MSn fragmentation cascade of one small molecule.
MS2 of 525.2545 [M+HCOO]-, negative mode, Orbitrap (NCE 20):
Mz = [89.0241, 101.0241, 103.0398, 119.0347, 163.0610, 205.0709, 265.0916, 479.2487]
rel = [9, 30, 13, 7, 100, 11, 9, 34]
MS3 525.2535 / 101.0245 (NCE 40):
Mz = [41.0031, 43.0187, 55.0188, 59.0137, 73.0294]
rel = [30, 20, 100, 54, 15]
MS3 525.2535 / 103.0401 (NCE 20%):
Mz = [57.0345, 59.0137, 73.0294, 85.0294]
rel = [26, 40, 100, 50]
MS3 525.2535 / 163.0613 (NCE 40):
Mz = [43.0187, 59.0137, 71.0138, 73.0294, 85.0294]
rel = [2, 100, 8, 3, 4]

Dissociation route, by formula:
C23H41O13-, minus C19H36O10 gives C4H5O3-
C23H41O13-, minus C19H34O10 gives C4H7O3-
C23H41O13-, minus C17H30O8 gives C6H11O5-
Formula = C22H40O11
Smiles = OC1C(O)C(COC2OC(C)C(O)C(O)C2O)OC(OCCC(C)=CCCC(C)(C)O)C1O
